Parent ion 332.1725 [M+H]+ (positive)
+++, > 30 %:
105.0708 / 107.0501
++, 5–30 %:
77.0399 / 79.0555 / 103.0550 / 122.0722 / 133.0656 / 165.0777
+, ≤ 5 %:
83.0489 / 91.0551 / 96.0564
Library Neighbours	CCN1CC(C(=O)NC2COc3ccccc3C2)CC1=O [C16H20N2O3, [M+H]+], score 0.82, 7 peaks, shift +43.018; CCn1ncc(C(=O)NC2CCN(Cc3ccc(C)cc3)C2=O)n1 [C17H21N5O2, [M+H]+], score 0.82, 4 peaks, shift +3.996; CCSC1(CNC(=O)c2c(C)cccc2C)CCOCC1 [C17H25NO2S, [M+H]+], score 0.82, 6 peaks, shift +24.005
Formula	C16H21N5O3
Fragments	107.0501 C7H7O+, 105.0708 C8H9+, 77.0399 C6H5+
Diagnostic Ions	91.0551 = benzyl/tropylium, 77.0399 = phenyl
Groups	alcohol, urea, benzene ring
Smiles	O=C(NCc1ccccc1OCCO)NC1CCc2ncnn2C1
Instrument	Bruker timsTOF Pro 2
Collision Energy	60 eV
Ccs	173.4
